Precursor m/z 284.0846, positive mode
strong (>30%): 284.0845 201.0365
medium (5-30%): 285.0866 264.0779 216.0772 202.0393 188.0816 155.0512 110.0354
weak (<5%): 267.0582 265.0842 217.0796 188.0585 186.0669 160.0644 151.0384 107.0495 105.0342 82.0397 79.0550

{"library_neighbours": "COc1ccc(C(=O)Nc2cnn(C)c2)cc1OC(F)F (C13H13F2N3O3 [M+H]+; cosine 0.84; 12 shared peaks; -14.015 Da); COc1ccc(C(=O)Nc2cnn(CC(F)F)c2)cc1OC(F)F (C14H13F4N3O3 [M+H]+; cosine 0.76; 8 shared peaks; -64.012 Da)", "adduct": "[M+H]+", "formula": "C12H11F2N3O3", "groups": "amide; methoxy; benzene ring; pyrazole", "smiles": "COc1cc(C(=O)Nc2cn[nH]c2)ccc1OC(F)F", "instrument": "Bruker timsTOF Pro 2", "collision_energy": "20 eV", "ccs": "174.9"}
